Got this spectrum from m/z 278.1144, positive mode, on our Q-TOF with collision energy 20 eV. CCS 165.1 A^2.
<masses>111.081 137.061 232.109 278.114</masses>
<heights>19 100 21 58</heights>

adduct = [M+H]+
neutral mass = 277.1063
formula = C13H15N3O4
groups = carboxylic acid, amide, furan, pyrazole
name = 2-[4-(2,4,5-trimethylfuran-3-amido)-1H-pyrazol-1-yl]acetic acid
smiles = Cc1oc(C)c(C(=O)Nc2cnn(CC(=O)O)c2)c1C
